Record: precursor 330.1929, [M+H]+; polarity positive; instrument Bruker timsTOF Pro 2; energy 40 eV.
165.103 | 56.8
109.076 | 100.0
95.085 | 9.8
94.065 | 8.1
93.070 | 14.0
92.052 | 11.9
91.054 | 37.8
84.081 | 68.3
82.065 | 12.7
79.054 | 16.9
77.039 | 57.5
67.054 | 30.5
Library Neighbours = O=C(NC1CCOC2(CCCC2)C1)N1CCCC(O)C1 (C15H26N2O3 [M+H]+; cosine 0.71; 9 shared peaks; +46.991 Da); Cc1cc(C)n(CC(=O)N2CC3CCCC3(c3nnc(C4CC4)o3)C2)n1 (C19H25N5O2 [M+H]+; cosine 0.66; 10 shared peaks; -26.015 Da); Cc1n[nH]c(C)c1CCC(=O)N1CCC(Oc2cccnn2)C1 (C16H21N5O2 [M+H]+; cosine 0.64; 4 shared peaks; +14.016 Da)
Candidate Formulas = C17H23N5O2 (+1.4 ppm), C12H26F3N5S (-1.5 ppm), C12H29FN3O4P (-7.1 ppm), C14H27N5O2S (-8.9 ppm), C12H21F2N9 (-9.6 ppm); 26 CHNOPSFCl formulas within 10 ppm
Formula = C17H23N5O2
Fragments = 165.103 C9H13N2O+, 109.076 C6H9N2+, 91.054 C7H7+, 84.081 C5H10N+, 77.039 C6H5+
Smiles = C#CCCC1(CCC(=O)NC2(c3noc(CC)n3)CCCC2)N=N1
